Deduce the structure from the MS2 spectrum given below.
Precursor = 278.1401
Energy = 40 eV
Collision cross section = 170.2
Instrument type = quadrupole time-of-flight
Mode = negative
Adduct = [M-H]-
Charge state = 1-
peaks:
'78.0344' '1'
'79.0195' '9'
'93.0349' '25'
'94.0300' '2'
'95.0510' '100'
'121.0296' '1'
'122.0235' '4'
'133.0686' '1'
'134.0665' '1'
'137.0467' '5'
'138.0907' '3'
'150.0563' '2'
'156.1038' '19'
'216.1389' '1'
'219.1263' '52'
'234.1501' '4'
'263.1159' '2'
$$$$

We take [M-H]-, so the intact neutral weighs 278.1401 + 1.0073 = 279.1474 Da.
Considering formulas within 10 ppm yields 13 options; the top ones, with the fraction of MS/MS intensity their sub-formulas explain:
C15H21NO4 +1.1 ppm, 99%
C8H21N7O2S -1.3 ppm, 95%
C9H22N5O3P +4.8 ppm, 96%
Selected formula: C15H21NO4 (error +1.1 ppm, RDBE 6).
Fragment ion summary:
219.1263 C13H17NO2-, loss of C2H3O2
156.1038 C8H14NO2-, loss of C7H6O2
95.0510 C6H7O-, loss of C9H13NO3
93.0349 C6H5O-, loss of C9H15NO3
79.0195 C5H3O-, loss of C10H17NO3
Annotated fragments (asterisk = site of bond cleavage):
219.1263 *CC1CCCCN1C(=O)c1cc(C)oc1C
156.1038 *N1CCCCC1CCC(=O)O
95.0510 *c1cc(C)oc1C
93.0349 *c1cc(C)oc1C
The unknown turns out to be 3-[1-(2,5-dimethylfuran-3-carbonyl)piperidin-2-yl]propanoic acid; its formula is C15H21NO4 and its SMILES is C1CCC(CCC(=O)O)N(C(=O)c2cc(C)oc2C)C1.
